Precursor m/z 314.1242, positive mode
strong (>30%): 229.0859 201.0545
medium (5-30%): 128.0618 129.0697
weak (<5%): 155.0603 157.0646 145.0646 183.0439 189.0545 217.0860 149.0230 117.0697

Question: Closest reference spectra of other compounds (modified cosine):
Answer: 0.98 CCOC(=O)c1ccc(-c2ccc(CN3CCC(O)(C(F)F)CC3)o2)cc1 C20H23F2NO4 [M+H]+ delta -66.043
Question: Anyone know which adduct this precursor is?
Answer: [M+H]+
Question: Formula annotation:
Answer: C15H15N5O3
Question: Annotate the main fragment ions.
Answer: 229.0859 C14H13O3+; 201.0545 C12H9O3+; 157.0646 C11H9O+; 129.0697 C10H9+; 128.0618 C10H8+
Question: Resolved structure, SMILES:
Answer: c1(C(=O)OCC)ccc(-c2ccc(CNc3nn[nH]n3)o2)cc1
Question: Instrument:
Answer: Orbitrap ID-X
Question: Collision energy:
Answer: NCE 20/30/60 merged
